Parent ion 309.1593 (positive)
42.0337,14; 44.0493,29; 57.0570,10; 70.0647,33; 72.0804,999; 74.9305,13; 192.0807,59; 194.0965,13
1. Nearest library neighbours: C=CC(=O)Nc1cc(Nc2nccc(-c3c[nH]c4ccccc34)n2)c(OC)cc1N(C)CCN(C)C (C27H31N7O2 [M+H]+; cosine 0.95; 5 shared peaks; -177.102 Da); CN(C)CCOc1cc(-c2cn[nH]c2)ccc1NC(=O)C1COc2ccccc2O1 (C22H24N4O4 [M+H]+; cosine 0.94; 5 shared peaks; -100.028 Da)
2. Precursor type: [M+H]+
3. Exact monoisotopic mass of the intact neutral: 308.1525
4. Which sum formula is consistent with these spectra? C19H20N2O2
5. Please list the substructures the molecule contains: ester, tertiary amine, benzene ring, pyridine
6. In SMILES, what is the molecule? CN(C)CCOC(=O)C1c2ccccc2C=Cc2ncccc21
7. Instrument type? Orbitrap ID-X
8. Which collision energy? NCE 60
